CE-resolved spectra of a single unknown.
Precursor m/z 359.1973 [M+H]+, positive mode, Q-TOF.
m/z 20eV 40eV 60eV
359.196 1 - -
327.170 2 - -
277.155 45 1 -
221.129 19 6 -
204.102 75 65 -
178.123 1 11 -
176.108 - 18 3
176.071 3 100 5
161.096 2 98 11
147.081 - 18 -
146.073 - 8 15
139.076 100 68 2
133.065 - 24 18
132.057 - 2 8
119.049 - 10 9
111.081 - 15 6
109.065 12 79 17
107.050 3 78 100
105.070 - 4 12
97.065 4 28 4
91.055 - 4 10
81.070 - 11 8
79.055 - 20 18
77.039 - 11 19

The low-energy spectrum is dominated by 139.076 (C8H11O2+), the high-energy spectrum by 107.050 (C7H7O+).
{"formula": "C20H26N2O4", "smiles": "COCC(NC(=O)N1CCC(c2ccc(O)cc2)CC1)c1ccc(C)o1"}
